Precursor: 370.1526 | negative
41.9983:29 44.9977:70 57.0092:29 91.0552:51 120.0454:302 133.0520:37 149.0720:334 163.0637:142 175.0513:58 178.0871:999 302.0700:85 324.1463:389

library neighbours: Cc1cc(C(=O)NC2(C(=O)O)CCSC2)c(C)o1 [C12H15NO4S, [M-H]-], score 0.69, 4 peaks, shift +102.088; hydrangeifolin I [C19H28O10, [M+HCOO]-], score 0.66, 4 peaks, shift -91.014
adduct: [M+HCOO]-
formula: C17H19N5O2
name: 3-({IMIDAZO[1,2-A]PYRAZIN-3-YL}AMINO)-N-[(3-METHOXYPHENYL)METHYL]PROPANAMIDE
smiles: COc1cccc(CNC(=O)CCNc2cnc3cnccn23)c1
instrument: Orbitrap ID-X, MSn scans merged into one pseudo-MS2
collision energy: stepped or merged NCE 15/20/40/60
